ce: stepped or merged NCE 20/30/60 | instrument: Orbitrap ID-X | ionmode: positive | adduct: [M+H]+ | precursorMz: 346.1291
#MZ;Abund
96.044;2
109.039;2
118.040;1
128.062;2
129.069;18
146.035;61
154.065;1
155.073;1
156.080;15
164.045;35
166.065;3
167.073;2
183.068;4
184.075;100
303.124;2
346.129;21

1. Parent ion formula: C19H16N5O2+
2. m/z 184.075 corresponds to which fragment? C12H10NO+
3. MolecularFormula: C19H15N5O2
4. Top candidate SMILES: O=C(NCc1cccnc1Oc1ccccc1)c1cnn2cccnc12
5. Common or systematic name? N-[(2-PHENOXYPYRIDIN-3-YL)METHYL]PYRAZOLO[1,5-A]PYRIMIDINE-3-CARBOXAMIDE
